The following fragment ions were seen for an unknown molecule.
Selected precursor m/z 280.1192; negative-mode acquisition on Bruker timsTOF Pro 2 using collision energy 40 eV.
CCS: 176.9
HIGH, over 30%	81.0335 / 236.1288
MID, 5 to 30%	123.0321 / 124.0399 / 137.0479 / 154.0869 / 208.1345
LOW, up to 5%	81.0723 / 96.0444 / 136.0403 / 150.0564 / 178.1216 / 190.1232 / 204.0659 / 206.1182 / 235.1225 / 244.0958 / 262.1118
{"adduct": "[M-H]-", "neutral_mass": "281.1263", "precursor_ion": "C14H18NO5-", "neutral_losses": "CO2 (carbon dioxide) to 236.1288", "formula": "C14H19NO5", "groups": "carboxylic acid, amide, furan", "smiles": "Cc1occc1C(=O)NCC1(CC(=O)O)CCOCC1"}
